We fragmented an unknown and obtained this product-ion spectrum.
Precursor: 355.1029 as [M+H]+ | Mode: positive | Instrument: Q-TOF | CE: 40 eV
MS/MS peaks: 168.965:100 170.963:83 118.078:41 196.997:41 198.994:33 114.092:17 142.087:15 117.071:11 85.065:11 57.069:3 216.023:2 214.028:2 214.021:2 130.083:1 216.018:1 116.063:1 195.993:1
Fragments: 196.997 C9H10Br+; 168.965 C7H6Br+; 118.078 C9H10+
Diagnostic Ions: 57.069 = butyl cation
Formula: C16H23BrN2O2
Rdbe: 6
Smiles: CC(Cc1ccc(Br)cc1)NC(=O)CNC(=O)C(C)(C)C
